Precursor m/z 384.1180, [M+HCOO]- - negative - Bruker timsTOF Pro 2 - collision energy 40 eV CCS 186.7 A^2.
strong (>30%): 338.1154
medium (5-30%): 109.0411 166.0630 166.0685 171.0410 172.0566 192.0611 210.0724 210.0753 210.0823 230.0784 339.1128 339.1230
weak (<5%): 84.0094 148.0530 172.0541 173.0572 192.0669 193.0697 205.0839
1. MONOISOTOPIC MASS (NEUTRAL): 339.1195
2. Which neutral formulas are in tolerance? C17H20F2NO2P (-0.5 ppm), C16H16F3N3O2 (+1.0 ppm), C14H21N5OS2 (+3.1 ppm), C15H22N3O2PS (+8.1 ppm); 65 CHNOPSFCl formulas within 10 ppm
3. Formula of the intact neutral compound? C16H16F3N3O2
4. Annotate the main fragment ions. 339.1230 C16H16F3N3O2-, 338.1154 C16H15F3N3O2-, 109.0411 C5H5N2O-
5. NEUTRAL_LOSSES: CH2O2 (formic acid from the adduct) to 338.1154
6. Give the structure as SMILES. Cc1[nH]ncc1C(=O)N1CC(O)CC1c1cccc(C(F)(F)F)c1
